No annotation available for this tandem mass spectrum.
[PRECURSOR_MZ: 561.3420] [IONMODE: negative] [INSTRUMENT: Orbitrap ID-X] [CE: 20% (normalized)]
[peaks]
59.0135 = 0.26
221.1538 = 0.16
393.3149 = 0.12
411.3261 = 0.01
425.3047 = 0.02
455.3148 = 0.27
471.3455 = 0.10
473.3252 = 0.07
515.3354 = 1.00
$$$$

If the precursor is [M+HCOO]-, then M = 561.3420 - 44.9982 = 516.3438 Da.
My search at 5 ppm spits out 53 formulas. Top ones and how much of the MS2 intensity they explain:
C25H49N4O5P -0.5 ppm, 100%
C26H49ClN4O4 -0.8 ppm, 100%
C31H48O6 -2.5 ppm, 100%
Rather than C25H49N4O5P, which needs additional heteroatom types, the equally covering C31H48O6 is selected (-2.5 ppm, RDBE 8).
The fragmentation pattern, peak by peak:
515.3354 C31H47O6-, loss of formic acid from the adduct (CH2O2)
455.3148 C29H43O4-, loss of C3H6O4
393.3149 C28H41O-, loss of C4H8O7
221.1538 C14H21O2-, loss of C18H28O6
59.0135 C2H3O2-, loss of C30H46O6; acetate or sugar cross-ring ion
Fragmentation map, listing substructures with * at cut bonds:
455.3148 *C1CC2(C)C(CC(O)C3C4(C)CCC(O)C(C)C4CCC32C)C1=C(CCC=C(C)C)C(=O)O
221.1538 *C(O)C1C(*)(C)CCC2C(C)C(O)CCC21C
59.0135 *OC(C)=O
Annotated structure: fusidic acid (C31H48O6), C(CCC(C(=O)O)=C1C(OC(C)=O)CC2(C)C1CC(O)C1C3(C)CCC(O)C(C)C3CCC12C)=C(C)C
Class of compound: Steroid esters
